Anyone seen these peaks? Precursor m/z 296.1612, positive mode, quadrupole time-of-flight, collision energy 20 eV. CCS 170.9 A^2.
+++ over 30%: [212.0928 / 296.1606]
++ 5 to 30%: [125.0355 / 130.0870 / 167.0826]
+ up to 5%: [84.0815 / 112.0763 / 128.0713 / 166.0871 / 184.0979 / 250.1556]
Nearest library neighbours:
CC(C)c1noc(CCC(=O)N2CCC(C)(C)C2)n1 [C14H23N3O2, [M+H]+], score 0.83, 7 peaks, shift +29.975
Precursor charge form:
[M+H]+
Give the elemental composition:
C14H21N3O4
What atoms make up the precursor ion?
C14H22N3O4+
Fragment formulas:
167.0826 C8H11N2O2+, 130.0870 C6H12NO2+, 125.0355 C5H5N2O2+
Inferred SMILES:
C(=O)(O)C1(C)CCN(C(=O)CCc2nc(C(C)C)no2)C1
